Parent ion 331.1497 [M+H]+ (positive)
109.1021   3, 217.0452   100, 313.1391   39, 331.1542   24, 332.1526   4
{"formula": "C15H23FN2O3S", "precursor_ion": "C15H24FN2O3S+", "groups": "alcohol, aniline nitrogen, sulfonamide, benzene ring, aryl fluoride", "smiles": "CNS(=O)(=O)c1ccc(NCC2(C)CCCCC2O)c(F)c1", "instrument": "Bruker timsTOF Pro 2", "collision_energy": "20 eV", "ccs": "181.5"}
